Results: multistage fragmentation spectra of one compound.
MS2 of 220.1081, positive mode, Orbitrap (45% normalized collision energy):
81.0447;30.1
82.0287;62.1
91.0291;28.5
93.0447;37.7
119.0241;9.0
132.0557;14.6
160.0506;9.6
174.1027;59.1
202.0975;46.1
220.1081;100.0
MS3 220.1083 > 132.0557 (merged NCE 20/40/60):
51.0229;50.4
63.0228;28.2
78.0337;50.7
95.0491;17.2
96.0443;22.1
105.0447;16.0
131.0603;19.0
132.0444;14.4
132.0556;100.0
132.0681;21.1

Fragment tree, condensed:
C11H14N3O2+ -(C4H8O2)-> C7H6N3+
Adduct: [M+H]+
Formula: C11H13N3O2
Smiles: CC(C)Cc1nnc2c(C(=O)O)cccn12
